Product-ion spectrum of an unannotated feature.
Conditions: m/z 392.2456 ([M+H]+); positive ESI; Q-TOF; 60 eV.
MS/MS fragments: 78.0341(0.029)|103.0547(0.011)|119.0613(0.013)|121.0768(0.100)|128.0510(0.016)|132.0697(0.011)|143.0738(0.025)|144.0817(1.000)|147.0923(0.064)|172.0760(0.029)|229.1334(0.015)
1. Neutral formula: C23H29N5O
2. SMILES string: CC(CN1CCN(c2ccccn2)CC1)NC(=O)Cc1cn(C)c2ccccc12
